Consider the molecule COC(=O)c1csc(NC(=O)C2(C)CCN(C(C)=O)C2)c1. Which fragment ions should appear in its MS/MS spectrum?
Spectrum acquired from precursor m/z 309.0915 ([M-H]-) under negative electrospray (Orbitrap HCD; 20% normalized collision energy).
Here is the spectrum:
- S, >30%: 309.091 [C14H17N2O4S-]
- M, 5-30%: 267.081 [C12H15N2O3S-]
- W, <5%: 221.039 [C10H9N2O2S-], 224.996
